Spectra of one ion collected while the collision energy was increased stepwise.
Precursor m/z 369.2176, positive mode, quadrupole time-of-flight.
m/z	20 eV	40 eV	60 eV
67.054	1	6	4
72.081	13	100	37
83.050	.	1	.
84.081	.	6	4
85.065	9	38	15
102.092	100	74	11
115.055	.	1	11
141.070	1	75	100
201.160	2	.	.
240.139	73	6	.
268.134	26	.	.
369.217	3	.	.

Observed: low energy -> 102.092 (C5H12NO+) base peak; high energy -> 141.070 (C11H9+) base peak.
Precursor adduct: [M+H]+. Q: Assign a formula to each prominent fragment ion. 268.134 C17H18NO2+; 240.139 C16H18NO+; 141.070 C11H9+; 102.092 C5H12NO+; 85.065 C5H9O+; 72.081 C4H10N+. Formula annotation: C22H28N2O3. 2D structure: CC(C)C(NC(=O)Cc1cccc2ccccc12)C(=O)NCC1CCCO1.
